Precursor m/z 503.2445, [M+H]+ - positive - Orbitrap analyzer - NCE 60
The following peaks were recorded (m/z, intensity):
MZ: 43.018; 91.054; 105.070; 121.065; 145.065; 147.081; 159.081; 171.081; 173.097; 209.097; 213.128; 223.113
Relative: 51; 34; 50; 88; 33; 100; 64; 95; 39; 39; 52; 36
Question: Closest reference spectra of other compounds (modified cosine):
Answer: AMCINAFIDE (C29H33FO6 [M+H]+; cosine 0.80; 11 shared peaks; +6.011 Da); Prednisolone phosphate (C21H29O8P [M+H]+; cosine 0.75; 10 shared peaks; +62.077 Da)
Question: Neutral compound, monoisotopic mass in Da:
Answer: 502.2367
Question: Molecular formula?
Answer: C28H35FO7
Question: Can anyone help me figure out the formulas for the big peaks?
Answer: 159.081 C11H11O+; 147.081 C10H11O+; 121.065 C8H9O+
Question: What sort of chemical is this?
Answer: Lipids and lipid-like molecules > Steroids and steroid derivatives > Pregnane steroids
Question: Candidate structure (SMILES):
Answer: CC(=O)OCC(=O)C12OC3(CCCC3)OC1CC1C3CCC4=CC(=O)C=CC4(C)C3(F)C(O)CC12C
Question: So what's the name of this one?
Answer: amcinonide
